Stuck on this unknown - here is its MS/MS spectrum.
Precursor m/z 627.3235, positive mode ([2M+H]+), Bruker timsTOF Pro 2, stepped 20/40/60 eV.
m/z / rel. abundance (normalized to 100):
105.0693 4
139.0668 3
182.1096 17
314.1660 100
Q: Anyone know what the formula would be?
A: C18H20FN3O
Q: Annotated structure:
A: O=C(CCc1ccccc1)N1CCN(c2ncccc2F)CC1
